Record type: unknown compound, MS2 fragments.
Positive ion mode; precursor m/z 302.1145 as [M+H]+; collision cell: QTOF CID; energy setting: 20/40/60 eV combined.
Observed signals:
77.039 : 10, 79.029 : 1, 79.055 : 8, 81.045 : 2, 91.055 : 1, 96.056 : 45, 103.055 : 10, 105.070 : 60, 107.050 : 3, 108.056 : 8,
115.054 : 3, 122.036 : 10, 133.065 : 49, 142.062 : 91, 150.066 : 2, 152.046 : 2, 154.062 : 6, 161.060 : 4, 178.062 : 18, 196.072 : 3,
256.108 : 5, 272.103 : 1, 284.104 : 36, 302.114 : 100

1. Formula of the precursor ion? C15H16N3O4+
2. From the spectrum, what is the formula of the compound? C15H15N3O4
3. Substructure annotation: carboxylic acid, amide, benzene ring, pyrazole
4. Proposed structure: O=C(O)Cn1ccc(NC(=O)C2COc3ccccc3C2)n1
5. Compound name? 2-[3-(3,4-dihydro-2H-1-benzopyran-3-amido)-1H-pyrazol-1-yl]acetic acid
